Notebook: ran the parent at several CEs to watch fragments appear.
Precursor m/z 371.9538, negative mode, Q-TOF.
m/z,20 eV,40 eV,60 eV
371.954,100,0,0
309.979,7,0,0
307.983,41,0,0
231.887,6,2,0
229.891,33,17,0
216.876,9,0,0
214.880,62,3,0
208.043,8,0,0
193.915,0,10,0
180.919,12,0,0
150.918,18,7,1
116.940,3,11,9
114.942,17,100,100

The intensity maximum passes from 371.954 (C11H12Cl2NO5S2-) at low energy to 114.942 (C4ClS-) at high energy.
adduct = [M-H]-
fragments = 307.983 C10H11ClNO4S2-; 229.891 C4H2Cl2NO2S2-; 214.880 C4HCl2O2S2-; 180.919 C4H2ClO2S2-; 150.918 C4HCl2S-; 114.942 C4ClS-
formula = C11H13Cl2NO5S2
smiles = O=S(=O)(NC(CC1CCOC1)C(=O)O)c1cc(Cl)sc1Cl
